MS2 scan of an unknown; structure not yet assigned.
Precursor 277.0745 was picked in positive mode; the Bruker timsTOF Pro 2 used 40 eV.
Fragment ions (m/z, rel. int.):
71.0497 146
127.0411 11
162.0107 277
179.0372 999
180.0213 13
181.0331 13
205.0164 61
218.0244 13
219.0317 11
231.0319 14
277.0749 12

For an [M+H]+ ion, the uncharged species has mass 277.0745 - 1.0073 = 276.0672 Da.
46 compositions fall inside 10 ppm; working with C14H13ClN2O2 (+2.4 ppm; RDBE 9).
What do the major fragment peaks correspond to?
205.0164 C10H6ClN2O+, loss of C4H8O
179.0372 C9H8ClN2+, loss of C5H6O2
162.0107 C9H5ClN+, loss of C5H9NO2
71.0497 C4H7O+, loss of C10H7ClN2O
Everything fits O=C(Nc1cc(Cl)c2ccccc2n1)C1CCCO1, a C14H13ClN2O2 molecule.
